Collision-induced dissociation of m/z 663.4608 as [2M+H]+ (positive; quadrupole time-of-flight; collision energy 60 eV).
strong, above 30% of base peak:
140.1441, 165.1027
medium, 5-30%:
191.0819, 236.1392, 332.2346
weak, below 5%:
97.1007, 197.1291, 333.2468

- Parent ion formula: C38H59N6O4+
- Label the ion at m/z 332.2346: C19H30N3O2+
- Formula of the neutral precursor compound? C19H29N3O2
- Compute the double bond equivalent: 7
- What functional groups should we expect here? amide; tertiary amine; benzene ring
- What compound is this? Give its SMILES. CCNC(=O)c1cccc(NC(=O)CN(C)C2CCC(C)CC2)c1
